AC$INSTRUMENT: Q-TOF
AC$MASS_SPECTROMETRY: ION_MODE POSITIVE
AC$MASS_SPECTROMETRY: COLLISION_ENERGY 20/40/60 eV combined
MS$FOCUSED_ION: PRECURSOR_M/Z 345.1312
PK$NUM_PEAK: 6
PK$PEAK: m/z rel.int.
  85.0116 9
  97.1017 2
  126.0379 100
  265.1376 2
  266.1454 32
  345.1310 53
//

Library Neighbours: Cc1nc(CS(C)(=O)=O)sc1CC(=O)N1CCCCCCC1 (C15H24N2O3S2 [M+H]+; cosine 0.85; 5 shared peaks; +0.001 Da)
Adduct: [M+H]+
Neutral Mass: 344.1228
Formula: C15H24N2O3S2
Fragments: 266.1454 C14H22N2OS+; 126.0379 C6H8NS+
Groups: amide, sulfone, thiazole
Smiles: Cc1nc(CS(C)(=O)=O)sc1CC(=O)NCC1CCCCC1
